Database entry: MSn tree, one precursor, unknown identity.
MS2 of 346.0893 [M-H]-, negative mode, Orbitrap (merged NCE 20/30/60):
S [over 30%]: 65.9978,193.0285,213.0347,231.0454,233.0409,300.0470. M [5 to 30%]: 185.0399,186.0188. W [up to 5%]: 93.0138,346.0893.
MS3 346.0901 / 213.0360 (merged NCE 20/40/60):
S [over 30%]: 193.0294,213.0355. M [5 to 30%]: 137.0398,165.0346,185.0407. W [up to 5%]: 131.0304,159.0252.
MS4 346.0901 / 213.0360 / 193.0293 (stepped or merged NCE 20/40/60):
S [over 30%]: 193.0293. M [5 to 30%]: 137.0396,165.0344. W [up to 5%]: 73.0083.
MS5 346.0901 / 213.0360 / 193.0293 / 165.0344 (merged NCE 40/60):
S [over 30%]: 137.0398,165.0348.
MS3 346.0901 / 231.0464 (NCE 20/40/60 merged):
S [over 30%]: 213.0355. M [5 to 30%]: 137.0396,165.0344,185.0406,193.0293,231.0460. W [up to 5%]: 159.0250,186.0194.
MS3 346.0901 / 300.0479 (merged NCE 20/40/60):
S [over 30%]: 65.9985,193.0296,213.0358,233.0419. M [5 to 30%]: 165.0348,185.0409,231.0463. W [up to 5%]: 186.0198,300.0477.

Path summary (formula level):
C18H14F2NO4-, minus C5H8FNO2 gives C13H6FO2-, minus FH gives C13H5O2-, minus CO gives C12H5O-
C18H14F2NO4-, minus C2H6O gives C16H8F2NO3-
FORMULA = C18H15F2NO4
SMILES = CCOC(=O)C1=C(N)Oc2cc(O)ccc2C1c1ccc(F)cc1F
